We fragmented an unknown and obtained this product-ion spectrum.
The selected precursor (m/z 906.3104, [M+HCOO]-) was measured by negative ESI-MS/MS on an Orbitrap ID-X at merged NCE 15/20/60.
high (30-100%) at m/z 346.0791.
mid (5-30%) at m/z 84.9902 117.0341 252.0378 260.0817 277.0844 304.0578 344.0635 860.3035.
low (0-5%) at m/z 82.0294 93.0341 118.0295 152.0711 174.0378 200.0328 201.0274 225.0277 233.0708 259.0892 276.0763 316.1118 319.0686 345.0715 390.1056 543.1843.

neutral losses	CH2O2 (formic acid from the adduct) to 860.3035
formula	C43H46F3N7O7S
smiles	Cc1ncsc1-c1ccc(CNC(=O)C2CC(O)CN2C(=O)C(NC(=O)COCCOc2ccc(-c3cc(Nc4ccc(OC(F)(F)F)cc4)ncn3)cc2)C(C)(C)C)cc1
